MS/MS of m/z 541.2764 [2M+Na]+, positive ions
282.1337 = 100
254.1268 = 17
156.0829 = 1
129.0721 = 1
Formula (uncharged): C13H17N5O. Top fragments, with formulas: 282.1337 C13H17N5NaO+. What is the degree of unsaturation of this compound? 8. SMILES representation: CC1CCN(C(=O)c2ccc3nnnn3c2)C(C)C1. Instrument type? Bruker timsTOF Pro 2. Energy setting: 20/40/60 eV combined. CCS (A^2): 238.9.
